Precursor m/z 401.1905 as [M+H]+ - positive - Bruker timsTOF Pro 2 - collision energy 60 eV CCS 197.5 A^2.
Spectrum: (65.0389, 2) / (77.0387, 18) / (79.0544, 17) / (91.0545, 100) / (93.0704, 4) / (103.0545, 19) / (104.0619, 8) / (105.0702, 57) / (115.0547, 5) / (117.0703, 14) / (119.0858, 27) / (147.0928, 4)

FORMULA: C22H28N2O3S
NAME: N-{[5-oxo-1-(2-phenylethyl)pyrrolidin-3-yl]methyl}-4-(propan-2-yl)benzene-1-sulfonamide
SMILES: CC(C)c1ccc(S(=O)(=O)NCC2CC(=O)N(CCc3ccccc3)C2)cc1
